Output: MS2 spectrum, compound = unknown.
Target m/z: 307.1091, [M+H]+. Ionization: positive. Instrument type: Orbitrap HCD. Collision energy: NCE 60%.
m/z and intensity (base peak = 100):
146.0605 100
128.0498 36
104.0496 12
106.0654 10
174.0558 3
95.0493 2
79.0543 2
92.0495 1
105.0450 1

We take [M+H]+, so the intact neutral weighs 307.1091 - 1.0073 = 306.1018 Da.
There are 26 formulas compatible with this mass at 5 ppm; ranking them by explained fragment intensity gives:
C15H15FN2O4 +0.8 ppm, 100%
C11H14N8OS +2.3 ppm, 100%
C18H14N2O3 +4.5 ppm, 100%
Tie-break: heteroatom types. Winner C18H14N2O3 (+4.5 ppm, RDBE 13); runner-up C15H15FN2O4 needs more element kinds.
Interpretation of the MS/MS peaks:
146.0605 C9H8NO+, loss of C9H7NO2
128.0498 C9H6N+, loss of C9H9NO3
106.0654 C7H8N+, loss of C11H7NO3
104.0496 C7H6N+, loss of C11H9NO3
Fragmentation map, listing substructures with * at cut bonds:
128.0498 *c1ccc2ccccc2n1
Output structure O=C(COC(=O)c1ccc2ccccc2n1)Nc1ccccc1, formula C18H14N2O3.
